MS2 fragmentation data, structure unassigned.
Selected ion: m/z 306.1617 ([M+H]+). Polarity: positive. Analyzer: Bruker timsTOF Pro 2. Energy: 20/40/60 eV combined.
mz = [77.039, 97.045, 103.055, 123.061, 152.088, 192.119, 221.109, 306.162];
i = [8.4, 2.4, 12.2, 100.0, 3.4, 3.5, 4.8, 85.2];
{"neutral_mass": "305.1540", "precursor_ion": "C16H21FN3O2+", "fragments": "192.119 C12H15FN+, 152.088 C9H11FN+, 123.061 C8H8F+", "formula": "C16H20FN3O2", "rdbe": "8", "groups": "alcohol; tertiary amine; benzene ring; pyrrolidine; pyrazole; aryl fluoride", "name": "(3R,4R)-1-[(2-fluoro-3-methylphenyl)methyl]-4-[(1-methyl-1H-pyrazol-4-yl)oxy]pyrrolidin-3-ol", "smiles": "Cc1cccc(CN2CC(O)C(Oc3cnn(C)c3)C2)c1F"}
